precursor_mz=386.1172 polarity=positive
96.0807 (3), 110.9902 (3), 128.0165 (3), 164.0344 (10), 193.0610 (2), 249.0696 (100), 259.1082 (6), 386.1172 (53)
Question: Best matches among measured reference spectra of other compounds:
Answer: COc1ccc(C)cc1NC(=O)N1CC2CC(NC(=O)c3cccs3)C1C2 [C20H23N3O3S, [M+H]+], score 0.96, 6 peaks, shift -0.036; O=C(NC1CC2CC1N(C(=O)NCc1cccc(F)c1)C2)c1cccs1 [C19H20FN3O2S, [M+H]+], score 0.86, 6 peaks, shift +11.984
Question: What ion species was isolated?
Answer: [M+H]+
Question: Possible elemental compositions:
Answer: C14H22F2NO7P (-0.7 ppm), C19H19N3O4S (+0.8 ppm), C12H13F6N7O (+3.5 ppm), C17H24NO5PS (-3.5 ppm), C16H18ClF2N5O2 (-4.6 ppm); 68 CHNOPSFCl formulas within 5 ppm
Question: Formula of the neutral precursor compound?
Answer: C19H19N3O4S
Question: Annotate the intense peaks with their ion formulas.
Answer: 259.1082 C14H15N2O3+, 249.0696 C12H13N2O2S+, 164.0344 C8H6NO3+, 128.0165 C5H6NOS+, 110.9902 C5H3OS+
Question: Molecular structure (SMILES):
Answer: c1(NC(=O)N2CC3CC(NC(=O)c4cccs4)C2C3)ccc2c(c1)OCO2
Question: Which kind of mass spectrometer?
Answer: Orbitrap ID-X
Question: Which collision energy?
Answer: 20% (normalized)
